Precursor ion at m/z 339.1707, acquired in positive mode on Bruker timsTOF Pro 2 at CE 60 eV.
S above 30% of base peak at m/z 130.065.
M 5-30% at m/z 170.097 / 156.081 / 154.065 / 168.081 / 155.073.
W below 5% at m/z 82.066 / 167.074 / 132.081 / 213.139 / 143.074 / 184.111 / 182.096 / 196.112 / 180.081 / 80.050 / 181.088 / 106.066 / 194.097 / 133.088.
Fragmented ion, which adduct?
[M+H]+
Give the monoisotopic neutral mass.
338.1630
Give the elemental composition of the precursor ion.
C20H23N2O3+
Fragment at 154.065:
C11H8N+
Give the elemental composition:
C20H22N2O3
Key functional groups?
carboxylic acid; amide; benzene ring; pyridine; piperidine
Proposed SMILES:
O=C(O)C1(C(=O)N2CCC(c3ccnc4ccccc34)CC2)CCC1
